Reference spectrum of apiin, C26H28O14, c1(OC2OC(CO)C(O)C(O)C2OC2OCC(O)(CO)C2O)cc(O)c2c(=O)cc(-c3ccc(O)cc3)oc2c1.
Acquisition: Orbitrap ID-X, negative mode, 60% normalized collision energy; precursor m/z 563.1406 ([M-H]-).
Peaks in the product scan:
268.038 109 C15H8O5-
269.046 999 C15H9O5-
270.048 26
